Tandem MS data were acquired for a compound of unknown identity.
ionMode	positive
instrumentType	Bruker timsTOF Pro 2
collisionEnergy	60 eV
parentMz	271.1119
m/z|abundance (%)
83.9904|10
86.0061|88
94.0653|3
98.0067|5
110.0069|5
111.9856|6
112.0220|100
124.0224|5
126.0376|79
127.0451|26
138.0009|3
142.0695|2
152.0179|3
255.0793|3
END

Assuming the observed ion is [M+H]+, M is 271.1119 - 1.0073 = 270.1046 Da.
28 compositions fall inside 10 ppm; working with C12H18N2O3S (+3.0 ppm; RDBE 5).
Interpreting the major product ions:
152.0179 C7H6NOS+, loss of C5H13NO2
127.0451 C6H9NS+, loss of C6H10NO3
126.0376 C6H8NS+, loss of C6H11NO3
124.0224 C6H6NS+, loss of C6H13NO3
111.9856 C4H2NOS+, loss of C8H17NO2
86.0061 C3H4NS+, loss of C9H15NO3
83.9904 C3H2NS+, loss of C9H17NO3
Observed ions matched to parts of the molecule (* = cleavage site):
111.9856 *C(=O)c1cnc(*)s1
86.0061 *c1cnc(*)s1
83.9904 *c1cnc(*)s1
Candidate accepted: CC(C)(C)c1ncc(C(=O)NCCCC(=O)O)s1, C12H18N2O3S.
